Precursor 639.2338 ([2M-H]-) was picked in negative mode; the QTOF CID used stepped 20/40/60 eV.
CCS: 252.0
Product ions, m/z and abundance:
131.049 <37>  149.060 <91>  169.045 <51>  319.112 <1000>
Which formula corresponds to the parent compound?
C16H20N2O3S
Functional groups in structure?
amide, phenol, alcohol, benzene ring, thiazole
SMILES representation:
OCC(Cc1ccc(O)cc1)NC(=O)c1csc(C(C)C)n1
